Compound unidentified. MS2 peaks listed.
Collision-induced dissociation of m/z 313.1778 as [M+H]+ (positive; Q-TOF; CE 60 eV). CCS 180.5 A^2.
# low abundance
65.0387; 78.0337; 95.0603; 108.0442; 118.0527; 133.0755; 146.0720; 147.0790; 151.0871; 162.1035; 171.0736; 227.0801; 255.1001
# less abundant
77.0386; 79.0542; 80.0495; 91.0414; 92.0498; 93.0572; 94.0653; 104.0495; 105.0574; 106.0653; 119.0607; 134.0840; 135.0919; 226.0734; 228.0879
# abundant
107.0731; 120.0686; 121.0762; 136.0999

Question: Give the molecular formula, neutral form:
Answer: C16H20N6O
Question: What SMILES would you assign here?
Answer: CC(C)n1ncc2c(=O)n(Cc3ccnc(N(C)C)c3)cnc21
